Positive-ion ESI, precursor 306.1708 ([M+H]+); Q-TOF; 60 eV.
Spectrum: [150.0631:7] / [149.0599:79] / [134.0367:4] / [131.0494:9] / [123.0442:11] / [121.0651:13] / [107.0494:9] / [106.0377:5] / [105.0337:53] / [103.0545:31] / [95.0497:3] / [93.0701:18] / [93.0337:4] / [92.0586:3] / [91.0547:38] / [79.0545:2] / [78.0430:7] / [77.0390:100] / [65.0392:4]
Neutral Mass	305.1627
Diagnostic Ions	91.0547 = benzyl/tropylium, 77.0390 = phenyl
Formula	C17H23NO4
Smiles	CCOC(=O)C1CCCN(Cc2cccc3c2OCCO3)C1
